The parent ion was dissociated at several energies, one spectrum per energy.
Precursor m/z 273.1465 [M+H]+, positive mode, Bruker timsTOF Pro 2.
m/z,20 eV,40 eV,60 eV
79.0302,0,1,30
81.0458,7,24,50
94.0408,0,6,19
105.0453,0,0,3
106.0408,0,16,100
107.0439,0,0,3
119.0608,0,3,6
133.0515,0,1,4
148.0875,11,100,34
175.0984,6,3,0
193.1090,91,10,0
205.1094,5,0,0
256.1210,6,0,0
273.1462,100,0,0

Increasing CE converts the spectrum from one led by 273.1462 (C13H17N6O+) to one led by 106.0408 (C5H4N3+).
Question: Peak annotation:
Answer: 193.1090 C9H13N4O+, 148.0875 C8H10N3+, 106.0408 C5H4N3+, 94.0408 C4H4N3+, 81.0458 C4H5N2+, 79.0302 C4H3N2+
Question: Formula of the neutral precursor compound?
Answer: C13H16N6O
Question: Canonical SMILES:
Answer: O=C(NCc1ncc[nH]1)c1ccnc(N2CCCC2)n1
Question: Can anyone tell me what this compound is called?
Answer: N-[(1H-imidazol-2-yl)methyl]-2-(pyrrolidin-1-yl)pyrimidine-4-carboxamide
